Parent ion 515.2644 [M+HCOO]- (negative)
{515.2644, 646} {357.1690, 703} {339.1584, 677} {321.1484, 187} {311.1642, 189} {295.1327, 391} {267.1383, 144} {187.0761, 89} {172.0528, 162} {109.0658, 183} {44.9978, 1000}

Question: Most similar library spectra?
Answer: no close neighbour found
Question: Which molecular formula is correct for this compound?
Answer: C28H38O6
Question: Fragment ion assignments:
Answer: 357.1690 C21H25O5-; 339.1584 C21H23O4-; 311.1642 C20H23O3-; 295.1327 C19H19O3-; 44.9978 CHO2-
Question: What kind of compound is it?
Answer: Steroids and steroid derivatives / Hydroxysteroids
Question: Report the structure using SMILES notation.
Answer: CC12C=CC(=O)C=C1CCC1C2C(O)CC2(C)C1CC1OC(C3CCCCC3)OC12C(=O)CO
Question: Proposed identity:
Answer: Desisobutyrylciclesonide
Question: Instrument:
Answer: Orbitrap ID-X, MSn scans merged into one pseudo-MS2
Question: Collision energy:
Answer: merged NCE 15/20/30/40/60
